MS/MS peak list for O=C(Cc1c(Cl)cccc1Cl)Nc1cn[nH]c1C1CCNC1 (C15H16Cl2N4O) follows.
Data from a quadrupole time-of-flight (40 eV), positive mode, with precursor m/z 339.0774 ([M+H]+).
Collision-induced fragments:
abundant (>30%): 158.9768; 124.0874 | less abundant (5-30%): 310.0517; 153.1140; 136.0874; 161.0826; 172.9925; 107.0611; 119.0609; 97.0765 | low abundance (<5%): 134.0715; 162.0896; 109.0762; 278.0254; 339.0775; 148.0746; 321.0678; 304.0411; 110.0715; 80.0501
